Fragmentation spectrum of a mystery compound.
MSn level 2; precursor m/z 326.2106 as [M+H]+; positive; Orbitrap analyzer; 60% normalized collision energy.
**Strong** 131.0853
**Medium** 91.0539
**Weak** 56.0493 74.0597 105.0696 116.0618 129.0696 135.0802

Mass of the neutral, [M+H]+ basis: 326.2106 - 1.0073 = 325.2033 Da
Filtering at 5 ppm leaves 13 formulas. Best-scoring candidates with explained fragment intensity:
C14H24FN7O +2.1 ppm, 100%
C21H27NO2 -2.6 ppm, 100%
C14H27N7S -4.7 ppm, 96%
Coverage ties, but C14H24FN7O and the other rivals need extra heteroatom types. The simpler C21H27NO2 is right (-2.6 ppm; RDBE 9).
Consistent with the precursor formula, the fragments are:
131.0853 C10H11+, loss of C11H17NO2
129.0696 C10H9+, loss of C11H19NO2
91.0539 C7H7+, loss of C14H21NO2; benzyl/tropylium
56.0493 C3H6N+, loss of C18H22O2
Pieces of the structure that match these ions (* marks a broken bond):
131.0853 *C1CCCc2ccccc21
129.0696 *C1CCCc2ccccc21
Which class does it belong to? Benzenoids > Tetralins
Assigned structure CCc1ccccc1OCC(O)CNC1CCCc2ccccc21; molecular formula C21H27NO2.
